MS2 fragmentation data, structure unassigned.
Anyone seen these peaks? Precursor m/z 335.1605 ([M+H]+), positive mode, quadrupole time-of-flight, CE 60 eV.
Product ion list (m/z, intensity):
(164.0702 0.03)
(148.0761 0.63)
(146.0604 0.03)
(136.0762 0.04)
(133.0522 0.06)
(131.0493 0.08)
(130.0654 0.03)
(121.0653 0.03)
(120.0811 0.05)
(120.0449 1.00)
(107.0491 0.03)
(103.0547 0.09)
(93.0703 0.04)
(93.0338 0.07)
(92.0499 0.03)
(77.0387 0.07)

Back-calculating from [M+H]+, 335.1605 - 1.0073 yields a neutral mass of 334.1532 Da.
50 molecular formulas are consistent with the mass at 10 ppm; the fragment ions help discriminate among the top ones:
C17H22N2O5 +1.1 ppm, 99%
C18H18N6O -2.9 ppm, 100%
C15H19FN6O2 -6.4 ppm, 100%
The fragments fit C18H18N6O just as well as C17H22N2O5, but the true formula is C17H22N2O5 (+1.1 ppm, RDBE 8).
Peak-by-peak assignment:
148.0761 C9H10NO+, loss of C8H13NO4
131.0493 C9H7O+, loss of C8H16N2O4
120.0449 C7H6NO+, loss of C10H17NO4
103.0547 C8H7+, loss of C9H16N2O5
93.0338 C6H5O+, loss of C11H18N2O4
Observed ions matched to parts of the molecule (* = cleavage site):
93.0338 *Oc1ccccc1*
Our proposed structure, CC1Oc2ccccc2N(CCC(=O)NC(C(=O)O)C(C)C)C1=O, matches the formula C17H22N2O5.
